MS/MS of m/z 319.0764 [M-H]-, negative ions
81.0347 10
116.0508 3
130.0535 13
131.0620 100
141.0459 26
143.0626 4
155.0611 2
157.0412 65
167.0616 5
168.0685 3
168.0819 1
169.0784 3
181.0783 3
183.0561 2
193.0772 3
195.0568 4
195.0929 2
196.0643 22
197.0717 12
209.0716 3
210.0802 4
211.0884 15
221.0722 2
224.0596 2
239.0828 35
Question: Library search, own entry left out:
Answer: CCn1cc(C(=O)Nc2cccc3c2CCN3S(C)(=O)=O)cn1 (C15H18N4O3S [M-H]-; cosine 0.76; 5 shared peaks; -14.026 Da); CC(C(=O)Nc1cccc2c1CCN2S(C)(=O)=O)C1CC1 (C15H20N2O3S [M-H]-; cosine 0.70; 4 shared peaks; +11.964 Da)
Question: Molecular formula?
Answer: C15H16N2O4S
Question: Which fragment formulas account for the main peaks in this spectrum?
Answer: 239.0828 C14H11N2O2-, 211.0884 C13H11N2O-, 157.0412 C9H5N2O-, 141.0459 C9H5N2-, 131.0620 C8H7N2-
Question: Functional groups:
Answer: amide, aniline nitrogen, sulfonamide, benzene ring, furan
Question: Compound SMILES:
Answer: Cc1occc1C(=O)Nc1cccc2c1CCN2S(C)(=O)=O
Question: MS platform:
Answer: Bruker timsTOF Pro 2
Question: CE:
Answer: 60 eV
Question: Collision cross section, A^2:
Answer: 173.8
